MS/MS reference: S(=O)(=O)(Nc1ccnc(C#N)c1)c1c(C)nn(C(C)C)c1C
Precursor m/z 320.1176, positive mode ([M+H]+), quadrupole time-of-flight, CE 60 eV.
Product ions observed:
m=65.039 i=102
m=77.040 i=28
m=78.034 i=34 (C5H4N+)
m=91.030 i=98 (C5H3N2+)
m=93.047 i=26
m=95.061 i=363 (C5H7N2+)
m=97.076 i=487 (C5H9N2+)
m=111.056 i=159
m=118.040 i=326 (C6H4N3+)
m=120.056 i=88 (C6H6N3+)
m=123.066 i=146
m=141.013 i=69 (C5H5N2OS+)
m=159.022 i=1000 (C5H7N2O2S+)
Collision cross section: 181.0
